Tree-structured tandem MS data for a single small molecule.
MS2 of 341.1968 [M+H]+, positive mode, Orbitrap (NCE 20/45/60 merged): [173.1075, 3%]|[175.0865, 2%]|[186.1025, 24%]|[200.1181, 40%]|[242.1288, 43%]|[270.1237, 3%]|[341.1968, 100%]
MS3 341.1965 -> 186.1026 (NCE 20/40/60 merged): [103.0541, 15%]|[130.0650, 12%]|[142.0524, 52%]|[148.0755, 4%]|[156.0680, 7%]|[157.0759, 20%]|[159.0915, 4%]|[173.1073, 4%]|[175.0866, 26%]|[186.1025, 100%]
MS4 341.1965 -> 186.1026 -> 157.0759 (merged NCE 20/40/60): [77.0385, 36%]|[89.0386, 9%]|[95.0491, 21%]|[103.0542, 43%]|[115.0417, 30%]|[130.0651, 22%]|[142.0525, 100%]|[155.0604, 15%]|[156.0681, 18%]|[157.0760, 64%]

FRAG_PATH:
C19H25N4O2+ -(C8H13NO2)-> C11H12N3+ -(CH3N)-> C10H9N2+
FORMULA: C19H24N4O2
NAME: 2,4-dimethyl-7-[2-(pyrrolidine-1-carbonyl)morpholin-4-yl]-1,8-naphthyridine
SMILES: Cc1cc(C)c2ccc(N3CCOC(C(=O)N4CCCC4)C3)nc2n1
